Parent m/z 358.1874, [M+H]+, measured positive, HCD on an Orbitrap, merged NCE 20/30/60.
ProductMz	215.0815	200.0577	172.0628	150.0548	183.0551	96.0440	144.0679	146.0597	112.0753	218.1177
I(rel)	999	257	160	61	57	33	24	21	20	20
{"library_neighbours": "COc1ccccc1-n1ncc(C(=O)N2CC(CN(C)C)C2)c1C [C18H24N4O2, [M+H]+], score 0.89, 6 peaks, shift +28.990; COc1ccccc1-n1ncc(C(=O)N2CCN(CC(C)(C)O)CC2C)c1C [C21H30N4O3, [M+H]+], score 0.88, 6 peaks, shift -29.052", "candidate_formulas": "C18H23N5O3 (+0.1 ppm), C14H28FNO8 (+0.6 ppm), C18H31NO2S2 (+1.4 ppm), C15H27ClF3N3O (+1.8 ppm); 22 CHNOPSFCl formulas within 5 ppm", "formula": "C18H23N5O3", "groups": "amide, methoxy, tertiary amine, benzene ring, piperazine, pyrazole", "smiles": "COc1ccccc1-n1ncc(C(=O)N2CCN(CC(N)=O)CC2)c1C"}
